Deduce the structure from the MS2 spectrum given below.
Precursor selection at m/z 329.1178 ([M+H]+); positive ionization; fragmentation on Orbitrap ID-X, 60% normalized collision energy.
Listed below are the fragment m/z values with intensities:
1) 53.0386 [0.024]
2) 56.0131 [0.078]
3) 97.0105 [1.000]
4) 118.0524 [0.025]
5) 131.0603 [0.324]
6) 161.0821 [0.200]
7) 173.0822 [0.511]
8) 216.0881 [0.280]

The [M+H]+ assignment implies a neutral mass of 329.1178 - 1.0073 = 328.1105 Da.
The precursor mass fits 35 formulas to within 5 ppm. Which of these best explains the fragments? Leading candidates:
C15H16N6OS -0.3 ppm, 100%
C12H14F2N6O3 +3.0 ppm, 59%
C14H20N2O5S +3.8 ppm, 71%
C12H17FN6O2S -3.8 ppm, 100%
C16H17N4O2P +4.9 ppm, 59%
Candidate C15H16N6OS preferred (-0.3 ppm, RDBE 11); candidates such as C12H17FN6O2S achieve the same coverage only with more heteroatom kinds.
Consistent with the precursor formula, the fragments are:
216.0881 C10H10N5O+, loss of C5H7NS
173.0822 C9H9N4+, loss of C6H8N2OS
161.0821 C8H9N4+, loss of C7H8N2OS
97.0105 C5H5S+, loss of C10H12N6O
56.0131 C2H2NO+, loss of C13H15N5S
Explained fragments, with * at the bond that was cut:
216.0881 *C(=O)NCc1cc(-c2cnccn2)nn1C
173.0822 *Cc1cc(-c2cnccn2)nn1C
161.0821 *c1cc(-c2cnccn2)nn1C
97.0105 *Cc1cccs1
Final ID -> Cn1nc(-c2cnccn2)cc1CNC(=O)NCc1cccs1 | C15H16N6OS
Caveat: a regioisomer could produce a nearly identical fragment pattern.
